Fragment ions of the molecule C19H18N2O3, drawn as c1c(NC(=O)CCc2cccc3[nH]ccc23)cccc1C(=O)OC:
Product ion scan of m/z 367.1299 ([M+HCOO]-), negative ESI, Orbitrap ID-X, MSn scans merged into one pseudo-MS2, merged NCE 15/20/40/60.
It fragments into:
41.0031(8) C2HO-
41.9984(2) CNO-
44.9976(7) CHO2-
91.0427(40) C6H5N-
92.0505(12) C6H6N-
115.0428(3) C8H5N-
135.0325(47) C7H5NO2-
142.0661(2) C10H8N-
150.0559(100) C8H8NO2-
168.0454(4) C11H6NO-
170.0611(59) C11H8NO-
321.1244(74) C19H17N2O3-
